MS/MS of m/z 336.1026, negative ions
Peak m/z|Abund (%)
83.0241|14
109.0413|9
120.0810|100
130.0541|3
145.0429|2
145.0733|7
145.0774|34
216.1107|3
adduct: [M-H]-
neutral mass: 337.1096
candidate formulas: C13H13F2N7O2 (0.0 ppm), C15H19N3O4S (+0.7 ppm), C13H21F2N3OS2 (+1.4 ppm), C16H20NO5P (+5.8 ppm), C13H16FN7OS (-6.6 ppm); 67 CHNOPSFCl formulas within 10 ppm
formula: C15H19N3O4S
fragments: 120.0810 C8H10N-, 83.0241 C3H3N2O-
smiles: c1(NC(=O)C(C)S(=O)(=O)Cc2noc(C)n2)ccc(CC)cc1
instrument: Bruker timsTOF Pro 2
collision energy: 40 eV
ccs: 188.9
